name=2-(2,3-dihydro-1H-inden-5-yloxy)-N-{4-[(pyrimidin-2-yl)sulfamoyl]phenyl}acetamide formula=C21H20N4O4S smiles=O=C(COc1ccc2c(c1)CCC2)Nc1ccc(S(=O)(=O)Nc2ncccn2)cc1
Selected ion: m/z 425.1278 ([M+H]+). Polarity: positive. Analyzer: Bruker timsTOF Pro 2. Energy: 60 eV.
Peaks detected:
s (> 30 %)	104.050 [C7H6N+], 105.067, 133.064 [C9H9O+]
m (5–30 %)	77.039 [C6H5+], 79.055 [C6H7+], 91.055 [C7H7+], 96.056 [C4H6N3+], 103.055 [C8H7+], 115.055 [C9H7+], 117.070 [C9H9+], 119.086 [C9H11+], 132.049, 147.081 [C10H11O+], 182.072, 210.092 [C14H12NO+], 227.093
Collision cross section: 214.4
